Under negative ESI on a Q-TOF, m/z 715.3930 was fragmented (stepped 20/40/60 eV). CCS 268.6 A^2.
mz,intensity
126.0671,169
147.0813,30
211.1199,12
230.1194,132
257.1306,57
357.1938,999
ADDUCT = [2M-H]-
FORMULA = C19H26N4O3
GROUPS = amide; phenol; tertiary amine; benzene ring
SMILES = CN(C)Cc1nc(C(C)(C)NC(=O)C2CCCc3c(O)cccc32)no1
